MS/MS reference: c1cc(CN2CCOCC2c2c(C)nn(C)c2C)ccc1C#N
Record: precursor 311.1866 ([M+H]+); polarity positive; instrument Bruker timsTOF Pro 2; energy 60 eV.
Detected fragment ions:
80.0510	2	C5H6N+
82.0662	7	C5H8N+
89.0395	34	C7H5+
90.0346	3	C6H4N+
94.0659	2	C6H8N+
109.0769	12	C6H9N2+
116.0503	100	C8H6N+
121.0776	2	C7H9N2+
122.0853	2	C7H10N2+
123.0927	21	C7H11N2+
124.1006	6	C7H12N2+
131.0605	2	C8H7N2+
135.0928	3	C8H11N2+
137.1085	4	C8H13N2+
138.0794	2	C7H10N2O+
153.1036	9	C8H13N2O+
